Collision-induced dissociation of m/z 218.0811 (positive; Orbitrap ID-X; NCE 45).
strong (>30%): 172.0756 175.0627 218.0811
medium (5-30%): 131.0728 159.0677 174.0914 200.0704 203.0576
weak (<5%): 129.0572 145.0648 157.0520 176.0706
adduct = [M+H]+
neutral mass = 217.0739
precursor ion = C12H12NO3+
fragments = 203.0576 C11H9NO3+, 175.0627 C10H9NO2+, 172.0756 C11H10NO+
neutral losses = CH3 (a methyl radical) to 203.0576; CH2O2 (formic acid (or H2O + CO)) to 172.0756
formula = C12H11NO3
rdbe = 8
groups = carboxylic acid; methoxy; benzene ring; pyridine
smiles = COc1ccc2cc(C(=O)O)c(C)nc2c1
